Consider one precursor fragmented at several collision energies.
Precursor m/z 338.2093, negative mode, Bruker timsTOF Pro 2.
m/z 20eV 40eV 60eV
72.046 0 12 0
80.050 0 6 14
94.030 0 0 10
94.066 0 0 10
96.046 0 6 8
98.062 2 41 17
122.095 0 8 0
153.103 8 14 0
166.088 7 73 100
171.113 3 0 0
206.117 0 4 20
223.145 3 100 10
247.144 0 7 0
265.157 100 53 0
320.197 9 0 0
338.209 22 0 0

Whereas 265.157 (C14H21N2O3-) is the most intense fragment under gentle conditions, 166.088 (C9H12NO2-) prevails under harsh ones.
- Selected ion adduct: [M-H]-
- Major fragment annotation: 265.157 C14H21N2O3-, 223.145 C12H19N2O2-, 206.117 C12H16NO2-, 166.088 C9H12NO2-, 153.103 C8H13N2O-, 98.062 C5H8NO-, 80.050 C5H6N-, 72.046 C3H6NO-
- Molecular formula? C17H29N3O4
- SMILES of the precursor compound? O=C(N1CCCC(O)(CC(=O)NC)C1)C1(NC(C)=O)CCCCC1
